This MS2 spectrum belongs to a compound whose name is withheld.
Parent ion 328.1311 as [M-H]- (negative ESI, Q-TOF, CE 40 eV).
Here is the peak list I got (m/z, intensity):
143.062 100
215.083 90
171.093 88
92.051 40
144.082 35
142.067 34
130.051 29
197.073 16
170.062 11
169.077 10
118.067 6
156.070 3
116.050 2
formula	C17H19N3O4
smiles	c1(-n2cc(CCC(=O)N3CCOCC3C(=O)O)cn2)ccccc1
